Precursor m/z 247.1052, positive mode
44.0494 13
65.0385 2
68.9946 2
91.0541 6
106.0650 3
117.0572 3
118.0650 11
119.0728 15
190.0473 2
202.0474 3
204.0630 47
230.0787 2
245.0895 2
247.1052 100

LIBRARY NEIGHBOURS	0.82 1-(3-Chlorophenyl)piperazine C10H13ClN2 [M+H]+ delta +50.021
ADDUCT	[M+H]+
NEUTRAL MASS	246.0980
FORMULA	C11H13F3N2O
FRAGMENTS	204.0630 C9H9F3NO+, 202.0474 C9H7F3NO+, 119.0728 C8H9N+, 118.0650 C8H8N+, 44.0494 C2H6N+
SMILES	FC(F)(F)Oc1ccc(N2CCNCC2)cc1
INSTRUMENT	Orbitrap ID-X, MSn scans merged into one pseudo-MS2
COLLISION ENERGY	merged NCE 20/40/45/60
